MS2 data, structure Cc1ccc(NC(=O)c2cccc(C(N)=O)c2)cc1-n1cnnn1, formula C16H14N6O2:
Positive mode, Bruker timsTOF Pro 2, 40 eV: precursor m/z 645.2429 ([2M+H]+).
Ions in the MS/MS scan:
m/z (Th) | 148.039 | 277.109 | 278.093 | 306.100 | 323.125
Int. | 23 | 35 | 100 | 12 | 11
Ion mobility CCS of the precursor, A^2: 238.8
